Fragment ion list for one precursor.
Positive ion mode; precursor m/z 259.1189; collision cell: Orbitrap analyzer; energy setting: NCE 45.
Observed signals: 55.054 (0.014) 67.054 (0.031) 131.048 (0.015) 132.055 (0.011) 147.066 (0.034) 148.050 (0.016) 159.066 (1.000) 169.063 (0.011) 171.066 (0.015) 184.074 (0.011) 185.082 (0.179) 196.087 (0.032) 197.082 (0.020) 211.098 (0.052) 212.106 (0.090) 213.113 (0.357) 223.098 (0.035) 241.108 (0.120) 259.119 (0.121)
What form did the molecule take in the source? [M+H]+. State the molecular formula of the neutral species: C13H14N4O2. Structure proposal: O=C(O)C1CCN(c2ccc3nccnc3n2)CC1.
